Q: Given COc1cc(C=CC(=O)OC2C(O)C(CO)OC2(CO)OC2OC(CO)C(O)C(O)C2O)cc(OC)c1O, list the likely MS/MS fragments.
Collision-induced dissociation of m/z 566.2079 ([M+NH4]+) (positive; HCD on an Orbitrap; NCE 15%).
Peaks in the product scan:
strong (>30%): 369.118
medium (5-30%): 207.065
